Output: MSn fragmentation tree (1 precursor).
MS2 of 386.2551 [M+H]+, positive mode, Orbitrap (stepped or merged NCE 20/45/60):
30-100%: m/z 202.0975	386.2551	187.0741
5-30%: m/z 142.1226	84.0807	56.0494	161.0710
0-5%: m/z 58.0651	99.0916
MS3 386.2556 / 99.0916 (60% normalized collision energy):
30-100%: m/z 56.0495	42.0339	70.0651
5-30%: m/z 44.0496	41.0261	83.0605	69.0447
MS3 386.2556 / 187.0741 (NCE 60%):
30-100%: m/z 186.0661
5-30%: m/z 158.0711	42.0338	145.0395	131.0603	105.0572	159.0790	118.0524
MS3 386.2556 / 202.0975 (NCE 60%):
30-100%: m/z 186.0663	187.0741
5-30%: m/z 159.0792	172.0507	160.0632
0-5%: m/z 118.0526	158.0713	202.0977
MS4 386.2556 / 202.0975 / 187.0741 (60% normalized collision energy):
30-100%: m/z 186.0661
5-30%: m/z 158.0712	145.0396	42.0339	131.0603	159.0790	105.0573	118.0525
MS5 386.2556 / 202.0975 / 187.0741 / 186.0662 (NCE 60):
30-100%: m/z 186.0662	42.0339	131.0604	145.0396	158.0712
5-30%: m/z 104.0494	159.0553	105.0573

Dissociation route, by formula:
C21H32N5O2+, minus C16H21N3O2 gives C5H11N2+
C21H32N5O2+, minus C11H23N2O gives C10H9N3O+
C21H32N5O2+, minus C10H20N2O gives C11H12N3O+, minus CH3 gives C10H9N3O+, minus H gives C10H8N3O+
FORMULA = C21H31N5O2
SMILES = COc1cccc2ncnc(N3CCN(CC4CN(C(C)C)CCO4)CC3)c12
